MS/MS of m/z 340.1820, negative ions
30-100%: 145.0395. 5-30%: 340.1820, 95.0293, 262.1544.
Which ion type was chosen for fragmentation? [M-H]-. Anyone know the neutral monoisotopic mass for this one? 341.1903. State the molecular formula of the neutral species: C20H24FN3O. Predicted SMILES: CCN(CC)CCN1C(=O)c2ccccc2NC1c1cccc(F)c1. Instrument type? Orbitrap ID-X. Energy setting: NCE 15%.
